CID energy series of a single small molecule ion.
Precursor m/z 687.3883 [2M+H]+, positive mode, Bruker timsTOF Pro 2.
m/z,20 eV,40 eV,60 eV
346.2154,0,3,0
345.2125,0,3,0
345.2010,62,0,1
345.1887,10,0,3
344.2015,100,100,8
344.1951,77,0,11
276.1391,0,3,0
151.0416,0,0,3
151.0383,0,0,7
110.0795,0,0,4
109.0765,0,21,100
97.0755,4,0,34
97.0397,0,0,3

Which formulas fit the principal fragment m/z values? 344.1951 C19H26N3O3+; 109.0765 C6H9N2+; 97.0755 C5H9N2+. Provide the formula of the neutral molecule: C19H25N3O3. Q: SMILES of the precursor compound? c1cc(C(=O)NCc2cnn(C)c2C)cc(OC2CCCC2)c1OC.
